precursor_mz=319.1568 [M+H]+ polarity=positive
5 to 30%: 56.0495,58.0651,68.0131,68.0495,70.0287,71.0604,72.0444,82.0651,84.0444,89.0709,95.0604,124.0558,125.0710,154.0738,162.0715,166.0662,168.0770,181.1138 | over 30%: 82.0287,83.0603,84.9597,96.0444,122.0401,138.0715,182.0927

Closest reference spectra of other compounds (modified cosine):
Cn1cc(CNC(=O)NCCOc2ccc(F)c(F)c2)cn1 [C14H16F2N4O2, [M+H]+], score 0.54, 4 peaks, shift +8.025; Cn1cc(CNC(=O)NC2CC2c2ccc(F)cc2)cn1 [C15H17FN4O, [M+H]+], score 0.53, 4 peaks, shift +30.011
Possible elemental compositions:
C8H21ClF2N8O (+0.1 ppm), C16H19FN4O2 (+1.0 ppm), C12H24F2O7 (+1.6 ppm), C11H20ClFN8 (+3.7 ppm); 17 CHNOPSFCl formulas within 5 ppm
Neutral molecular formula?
C16H19FN4O2
State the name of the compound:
6-[4-(2-fluorophenyl)piperazin-1-yl]-1,3-dimethyl-1,2,3,4-tetrahydropyrimidine-2,4-dione
Which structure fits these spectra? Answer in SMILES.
Cn1c(N2CCN(c3ccccc3F)CC2)cc(=O)n(C)c1=O
Which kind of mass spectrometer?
Orbitrap ID-X
CE:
NCE 60%
